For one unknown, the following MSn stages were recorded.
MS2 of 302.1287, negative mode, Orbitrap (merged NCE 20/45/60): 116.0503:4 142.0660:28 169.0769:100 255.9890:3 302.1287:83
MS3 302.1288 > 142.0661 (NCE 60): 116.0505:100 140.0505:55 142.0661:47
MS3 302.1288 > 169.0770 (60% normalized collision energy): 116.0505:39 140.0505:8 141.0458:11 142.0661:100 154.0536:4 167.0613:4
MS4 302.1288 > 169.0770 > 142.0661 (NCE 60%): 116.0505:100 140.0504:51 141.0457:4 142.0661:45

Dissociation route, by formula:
C19H16N3O- -(C9H8N2O)-> C10H8N-
C19H16N3O- -(C8H7NO)-> C11H9N2- -(CHN)-> C10H8N-
1. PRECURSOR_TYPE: [M-H]-
2. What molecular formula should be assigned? C19H17N3O
3. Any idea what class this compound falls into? Indoles and derivatives / Pyridoindoles
4. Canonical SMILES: CN1c2ccccc2C(=O)N2CCc3c([nH]c4ccccc34)C21
5. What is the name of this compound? Evodiamine
